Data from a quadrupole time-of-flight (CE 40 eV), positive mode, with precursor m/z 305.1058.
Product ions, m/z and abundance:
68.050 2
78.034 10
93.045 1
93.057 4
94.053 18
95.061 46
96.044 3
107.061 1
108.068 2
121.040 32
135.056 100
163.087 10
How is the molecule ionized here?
[M+H]+
Uncharged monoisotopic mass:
304.0979
Calculated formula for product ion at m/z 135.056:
C7H7N2O+
Elemental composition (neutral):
C16H17ClN2O2
Substructures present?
amide; benzene ring; pyridine; aryl chloride
Can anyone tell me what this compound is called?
4-(4-chloro-2-methylphenoxy)-N-(pyridin-3-yl)butanamide
Annotation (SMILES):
Cc1cc(Cl)ccc1OCCCC(=O)Nc1cccnc1
